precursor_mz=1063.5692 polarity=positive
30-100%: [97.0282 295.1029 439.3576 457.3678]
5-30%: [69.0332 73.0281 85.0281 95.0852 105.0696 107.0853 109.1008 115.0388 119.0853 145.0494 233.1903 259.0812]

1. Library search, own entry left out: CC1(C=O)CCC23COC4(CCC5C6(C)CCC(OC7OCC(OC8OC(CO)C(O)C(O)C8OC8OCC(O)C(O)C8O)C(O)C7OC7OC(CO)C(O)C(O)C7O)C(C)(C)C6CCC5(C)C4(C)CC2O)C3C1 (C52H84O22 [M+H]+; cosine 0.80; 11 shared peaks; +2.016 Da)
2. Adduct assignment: [M+H]+
3. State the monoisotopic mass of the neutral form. 1062.5611
4. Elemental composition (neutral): C52H86O22
5. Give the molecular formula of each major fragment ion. 457.3678 C30H49O3+, 439.3576 C30H47O2+, 295.1029 C11H19O9+, 259.0812 C11H15O7+, 233.1903 C16H25O+, 97.0282 C5H5O2+, 85.0281 C4H5O2+, 69.0332 C4H5O+
6. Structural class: Prenol lipids / Triterpenoids
7. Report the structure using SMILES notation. CC1(C)CCC23COC4(CCC5C6(C)CCC(OC7OCC(OC8OC(CO)C(O)C(O)C8OC8OCC(O)C(O)C8O)C(O)C7OC7OC(CO)C(O)C(O)C7O)C(C)(CO)C6CCC5(C)C4(C)CC2O)C3C1
8. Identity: desglucoanagalloside B
9. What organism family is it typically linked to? Primulaceae
10. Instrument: Orbitrap ID-X
11. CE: NCE 15/20/60 merged
